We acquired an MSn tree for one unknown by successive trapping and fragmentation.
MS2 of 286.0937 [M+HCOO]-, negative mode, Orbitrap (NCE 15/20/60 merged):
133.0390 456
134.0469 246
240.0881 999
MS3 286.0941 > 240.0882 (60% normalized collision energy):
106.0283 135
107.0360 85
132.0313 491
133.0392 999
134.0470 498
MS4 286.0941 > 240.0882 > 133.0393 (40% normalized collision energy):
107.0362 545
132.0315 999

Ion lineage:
C13H12N5O3- -(CH2O2)-> C12H10N5O- -(C7H7O)-> C5H3N5-
{"formula": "C12H11N5O", "name": "3-[(9H-purin-6-ylamino)methyl]phenol", "smiles": "n1cnc2nc[nH]c2c1NCc1cccc(O)c1"}
